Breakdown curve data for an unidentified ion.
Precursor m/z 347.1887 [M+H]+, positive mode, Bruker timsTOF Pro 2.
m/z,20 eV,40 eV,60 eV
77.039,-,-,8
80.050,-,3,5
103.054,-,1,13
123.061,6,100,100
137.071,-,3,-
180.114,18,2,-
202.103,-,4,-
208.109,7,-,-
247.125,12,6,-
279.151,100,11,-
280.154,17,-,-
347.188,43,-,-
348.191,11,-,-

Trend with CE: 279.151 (C15H20FN2O2+) dominant early, 123.061 (C8H8F+) dominant late.
Peak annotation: 279.151 C15H20FN2O2+, 247.125 C14H16FN2O+, 123.061 C8H8F+, 103.054 C8H7+. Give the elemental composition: C18H23FN4O2. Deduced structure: COC1CC(c2ncc[nH]2)N(CC(=O)NCc2ccc(C)c(F)c2)C1.
